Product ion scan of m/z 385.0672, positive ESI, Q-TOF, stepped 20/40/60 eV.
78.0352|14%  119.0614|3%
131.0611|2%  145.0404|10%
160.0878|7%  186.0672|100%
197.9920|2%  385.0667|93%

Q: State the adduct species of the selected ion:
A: [M+H]+
Q: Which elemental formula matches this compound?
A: C18H17BrN4O
Q: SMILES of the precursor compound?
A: Cc1cc(Br)cc(C)c1NC(=O)c1cnn(-c2ccccn2)c1C
